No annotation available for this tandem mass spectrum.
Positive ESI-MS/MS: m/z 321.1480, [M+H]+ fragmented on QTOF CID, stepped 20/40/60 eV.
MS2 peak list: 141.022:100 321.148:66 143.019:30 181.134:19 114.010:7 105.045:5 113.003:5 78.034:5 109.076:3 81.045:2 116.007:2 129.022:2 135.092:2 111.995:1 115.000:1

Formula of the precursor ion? C16H22ClN4O+. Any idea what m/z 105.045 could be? C6H5N2+. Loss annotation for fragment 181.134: C6H5ClN2. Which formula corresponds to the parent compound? C16H21ClN4O. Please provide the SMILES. CCn1nccc1C1OCCCC1CNc1ccncc1Cl.
